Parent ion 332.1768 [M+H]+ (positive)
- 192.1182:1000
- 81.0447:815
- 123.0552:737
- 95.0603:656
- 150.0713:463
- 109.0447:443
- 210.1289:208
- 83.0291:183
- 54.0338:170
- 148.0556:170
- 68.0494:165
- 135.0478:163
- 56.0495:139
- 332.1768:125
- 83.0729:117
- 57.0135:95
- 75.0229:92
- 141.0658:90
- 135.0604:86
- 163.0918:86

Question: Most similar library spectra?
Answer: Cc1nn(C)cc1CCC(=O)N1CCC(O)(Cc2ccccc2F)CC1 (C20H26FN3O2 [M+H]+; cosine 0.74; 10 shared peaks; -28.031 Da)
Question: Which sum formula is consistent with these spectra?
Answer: C18H22FN3O2
Question: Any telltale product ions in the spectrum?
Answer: 109.0447 = fluorobenzyl
Question: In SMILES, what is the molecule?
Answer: O=C(CCc1cnc[nH]1)N1CCC(O)(Cc2ccccc2F)CC1
Question: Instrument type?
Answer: Orbitrap ID-X, MSn scans merged into one pseudo-MS2
Question: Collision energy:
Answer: stepped or merged NCE 20/30/40/60
